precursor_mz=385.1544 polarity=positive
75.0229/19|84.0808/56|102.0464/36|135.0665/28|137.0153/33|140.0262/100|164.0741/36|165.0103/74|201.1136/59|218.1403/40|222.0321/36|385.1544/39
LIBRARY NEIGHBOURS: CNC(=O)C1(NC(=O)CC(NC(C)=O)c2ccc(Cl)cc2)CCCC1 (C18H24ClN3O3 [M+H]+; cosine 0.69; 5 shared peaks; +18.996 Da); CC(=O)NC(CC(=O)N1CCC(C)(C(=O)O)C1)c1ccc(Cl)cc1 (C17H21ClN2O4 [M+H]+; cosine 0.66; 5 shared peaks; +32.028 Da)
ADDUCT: [M+H]+
CANDIDATE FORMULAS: C15H22FN6O3P (-1.0 ppm), C19H21ClN6O (+1.5 ppm), C14H29N2O6PS (-3.3 ppm); 58 CHNOPSFCl formulas within 5 ppm
FORMULA: C19H21ClN6O
PRECURSOR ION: C19H22ClN6O+
FRAGMENTS: 201.1136 C11H13N4+, 140.0262 C7H7ClN+, 84.0808 C5H10N+
RDBE: 12
GROUPS: amide; aniline nitrogen; benzene ring; piperidine; pyrimidine; aryl chloride
SMILES: O=C(CNc1cccc(Cl)c1)NC1CCCN(c2ncnc3[nH]ccc23)C1
NAME: BTK IN-1
INSTRUMENT: Orbitrap ID-X, MSn scans merged into one pseudo-MS2
COLLISION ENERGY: merged NCE 20/40/45/60
